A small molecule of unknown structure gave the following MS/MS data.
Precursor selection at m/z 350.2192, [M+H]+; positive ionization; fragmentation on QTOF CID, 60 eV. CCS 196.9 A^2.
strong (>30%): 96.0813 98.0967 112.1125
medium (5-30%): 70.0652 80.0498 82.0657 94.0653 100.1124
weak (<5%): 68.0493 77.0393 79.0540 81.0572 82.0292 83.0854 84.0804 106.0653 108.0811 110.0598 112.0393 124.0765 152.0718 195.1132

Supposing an [M+H]+ ion, M works out to 350.2192 - 1.0073 = 349.2119 Da.
formula_candidates=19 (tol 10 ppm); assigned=C17H27N5O3; error=+1.5 ppm; rdbe=7
Identify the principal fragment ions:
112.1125 C7H14N+, loss of C10H14N4O3
98.0967 C6H12N+, loss of C11H16N4O3
96.0813 C6H10N+, loss of C11H18N4O3
82.0657 C5H8N+, loss of C12H20N4O3
70.0652 C4H8N+, loss of C13H20N4O3
Structural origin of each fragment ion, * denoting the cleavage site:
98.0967 *N1CCC(C)CC1
96.0813 *N1CCC(C)CC1
Assigned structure COC(=O)c1cn(C2CCN(CC(=O)N3CCC(C)CC3)CC2)nn1; molecular formula C17H27N5O3.
